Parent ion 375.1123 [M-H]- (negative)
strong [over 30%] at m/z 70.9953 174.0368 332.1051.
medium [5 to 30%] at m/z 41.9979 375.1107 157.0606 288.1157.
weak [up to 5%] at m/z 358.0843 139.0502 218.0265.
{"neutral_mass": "376.1205", "formula": "C17H20N4O4S", "diagnostic_ions": "41.9979 = cyanate", "name": "EiM08-03954", "smiles": "Cc1nc(-c2ccccc2)sc1C(=O)NC(CCCNC(N)=O)C(=O)O", "instrument": "Orbitrap ID-X", "collision_energy": "merged NCE 20/30/60"}
